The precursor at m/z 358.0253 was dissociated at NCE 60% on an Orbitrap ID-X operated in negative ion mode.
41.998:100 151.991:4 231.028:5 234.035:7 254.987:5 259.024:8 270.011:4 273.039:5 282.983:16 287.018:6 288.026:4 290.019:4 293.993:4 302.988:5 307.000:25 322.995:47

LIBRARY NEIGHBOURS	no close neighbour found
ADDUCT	[M-H]-
CANDIDATE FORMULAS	C16H10ClF4NO2 (-2.9 ppm), C11H7F2N5O7 (+3.4 ppm), C9H15ClF4NO5P (+3.7 ppm), C11H7F6N3O4 (-4.2 ppm); 71 CHNOPSFCl formulas within 5 ppm
FORMULA	C16H10ClF4NO2
PRECURSOR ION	C16H9ClF4NO2-
FRAGMENTS	322.995 C15H5ClF3NO2-; 307.000 C15H5ClF3NO-; 302.988 C15H4ClF2NO2-; 287.018 C15H4F3NO2-; 273.039 C15H6F3NO-; 254.987 C14H3ClFNO-; 234.035 C15H5FNO-; 41.998 CNO-
DIAGNOSTIC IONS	41.998 = cyanate
CLASS	Organoheterocyclic compounds > Indoles and derivatives > Indolines
GROUPS	lactam; methoxy; benzene ring; trifluoromethyl; aryl chloride
SMILES	COc1ccc(Cl)cc1C1(F)C(=O)Nc2cc(C(F)(F)F)ccc21
NAME	Flindokalner
